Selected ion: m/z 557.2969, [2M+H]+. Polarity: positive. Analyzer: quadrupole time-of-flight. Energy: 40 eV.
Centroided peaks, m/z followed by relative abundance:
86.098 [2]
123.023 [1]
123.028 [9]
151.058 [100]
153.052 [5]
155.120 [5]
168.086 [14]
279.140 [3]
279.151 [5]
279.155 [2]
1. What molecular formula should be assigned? C15H22N2OS
2. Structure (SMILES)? Cc1ccc(SCCNC(=O)NC2CCCC2)cc1
3. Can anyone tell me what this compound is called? 3-cyclopentyl-1-{2-[(4-methylphenyl)sulfanyl]ethyl}urea
